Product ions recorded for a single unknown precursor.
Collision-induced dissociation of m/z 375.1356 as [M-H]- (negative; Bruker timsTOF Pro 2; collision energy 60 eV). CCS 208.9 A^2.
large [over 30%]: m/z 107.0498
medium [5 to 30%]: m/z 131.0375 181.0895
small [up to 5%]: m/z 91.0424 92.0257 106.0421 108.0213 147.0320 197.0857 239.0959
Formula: C19H24N2O4S. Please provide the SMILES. c1(C)ccccc1OCC(=O)Nc1ccc(S(=O)(=O)N(C)C(C)C)cc1.
